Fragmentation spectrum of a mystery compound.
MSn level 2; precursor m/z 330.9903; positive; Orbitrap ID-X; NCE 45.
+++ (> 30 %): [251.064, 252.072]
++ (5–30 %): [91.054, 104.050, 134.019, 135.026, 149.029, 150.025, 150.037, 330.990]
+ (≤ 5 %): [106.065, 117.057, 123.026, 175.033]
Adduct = [M+H]+
Formula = C15H11BrN2S
Smiles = Brc1ccc(Nc2nc(-c3ccccc3)cs2)cc1
